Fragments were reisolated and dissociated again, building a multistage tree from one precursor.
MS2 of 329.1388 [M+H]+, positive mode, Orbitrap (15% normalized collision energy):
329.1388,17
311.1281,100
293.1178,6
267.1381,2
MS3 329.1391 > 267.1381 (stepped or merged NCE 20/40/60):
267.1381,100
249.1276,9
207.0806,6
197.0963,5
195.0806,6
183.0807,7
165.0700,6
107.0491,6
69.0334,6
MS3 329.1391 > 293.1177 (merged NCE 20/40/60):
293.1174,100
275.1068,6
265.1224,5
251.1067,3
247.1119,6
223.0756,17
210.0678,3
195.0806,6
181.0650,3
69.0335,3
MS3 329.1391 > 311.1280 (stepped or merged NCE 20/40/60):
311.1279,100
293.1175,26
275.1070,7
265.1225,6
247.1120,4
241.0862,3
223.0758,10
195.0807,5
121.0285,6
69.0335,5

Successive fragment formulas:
C19H21O5+ -(CH2O3)-> C18H19O2+
C19H21O5+ -(H4O2)-> C19H17O3+
C19H21O5+ -(H2O)-> C19H19O4+
{"formula": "C19H20O5", "smiles": "CC1CC(=O)C2=C(CCC3(O)C2C(=O)c2cccc(O)c2C3O)C1", "name": "Panglimycin C"}
